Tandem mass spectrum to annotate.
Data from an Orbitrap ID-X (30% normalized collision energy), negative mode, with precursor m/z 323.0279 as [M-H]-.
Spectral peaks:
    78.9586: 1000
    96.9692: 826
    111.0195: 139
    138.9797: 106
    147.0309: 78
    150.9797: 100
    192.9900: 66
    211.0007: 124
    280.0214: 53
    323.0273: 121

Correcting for [M-H]-, the parent compound comes out at 323.0279 + 1.0073 = 324.0352 Da.
Accurate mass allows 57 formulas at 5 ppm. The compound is C9H13N2O9P (-2.1 ppm, 5 rings plus double bonds).
Diagnostic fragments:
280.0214 C8H11NO8P-, loss of CHNO
211.0007 C5H8O7P-, loss of C4H4N2O2
192.9900 C5H6O6P-, loss of C4H6N2O3
150.9797 C3H4O5P-, loss of C6H8N2O4
138.9797 C2H4O5P-, loss of C7H8N2O4
111.0195 C4H3N2O2-, loss of C5H9O7P
96.9692 H2O4P-, loss of C9H10N2O5; dihydrogen phosphate
78.9586 O3P-, loss of C9H12N2O6; metaphosphate
Likely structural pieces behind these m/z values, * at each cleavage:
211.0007 *C1OC(COP(=O)(O)O)C(O)C1O
150.9797 *C(O)C(*)COP(=O)(O)O
138.9797 *OC(*)COP(=O)(O)O
111.0195 *n1ccc(=O)[nH]c1=O
What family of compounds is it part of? Pyrimidine nucleotides / Pyrimidine ribonucleotides
Annotated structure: Uridine 5'-monophosphate (C9H13N2O9P), O=c1ccn(C2OC(COP(=O)(O)O)C(O)C2O)c(=O)[nH]1
Alternative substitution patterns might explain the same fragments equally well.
